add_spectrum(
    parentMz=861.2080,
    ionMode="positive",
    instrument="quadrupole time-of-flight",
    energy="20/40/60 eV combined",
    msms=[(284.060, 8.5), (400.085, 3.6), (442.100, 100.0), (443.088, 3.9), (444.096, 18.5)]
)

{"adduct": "[2M+Na]+", "neutral_mass": "419.1086", "formula": "C18H21N5O3S2"}
